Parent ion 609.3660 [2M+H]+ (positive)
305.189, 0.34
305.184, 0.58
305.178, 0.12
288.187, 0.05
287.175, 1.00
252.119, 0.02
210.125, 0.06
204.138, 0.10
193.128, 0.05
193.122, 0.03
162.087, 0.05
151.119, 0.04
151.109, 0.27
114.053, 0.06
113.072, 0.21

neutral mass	304.1787
formula	C17H24N2O3
groups	amide, alcohol
smiles	Cc1noc(C)c1NC(=O)CC12CC3CC(CC(O)(C3)C1)C2
instrument	Bruker timsTOF Pro 2
collision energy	40 eV
ccs	248.3
